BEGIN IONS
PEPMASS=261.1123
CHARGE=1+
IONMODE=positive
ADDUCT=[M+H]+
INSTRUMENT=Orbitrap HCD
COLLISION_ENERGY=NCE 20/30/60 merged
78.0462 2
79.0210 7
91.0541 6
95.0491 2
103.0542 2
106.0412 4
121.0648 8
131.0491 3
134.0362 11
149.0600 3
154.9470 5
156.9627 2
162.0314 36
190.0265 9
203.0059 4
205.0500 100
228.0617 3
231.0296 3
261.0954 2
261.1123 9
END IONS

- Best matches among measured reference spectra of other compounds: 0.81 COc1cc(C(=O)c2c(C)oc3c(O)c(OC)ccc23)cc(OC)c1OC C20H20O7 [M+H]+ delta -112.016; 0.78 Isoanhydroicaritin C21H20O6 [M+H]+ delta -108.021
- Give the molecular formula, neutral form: C15H16O4
- Ion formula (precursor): C15H17O4+
- Annotate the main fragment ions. 205.0500 C11H9O4+, 190.0265 C10H6O4+, 162.0314 C9H6O3+, 134.0362 C8H6O2+, 131.0491 C9H7O+, 91.0541 C7H7+
- Which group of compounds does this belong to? Coumarins and derivatives / Hydroxycoumarins
- Structure, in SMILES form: COc1cc2ccc(=O)oc2c(CC=C(C)C)c1O
- Compound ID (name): Cedrelopsin
- The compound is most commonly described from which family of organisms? Rutaceae
